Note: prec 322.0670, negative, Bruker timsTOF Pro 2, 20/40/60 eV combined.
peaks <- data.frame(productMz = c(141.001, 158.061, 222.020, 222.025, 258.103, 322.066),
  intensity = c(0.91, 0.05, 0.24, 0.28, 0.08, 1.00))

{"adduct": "[M-H]-", "formula": "C14H14FN3O3S", "groups": "amide, sulfone, benzene ring, pyrazole, aryl fluoride", "smiles": "Cc1[nH]nc(C(=O)NC2CCS(=O)(=O)c3ccccc32)c1F"}
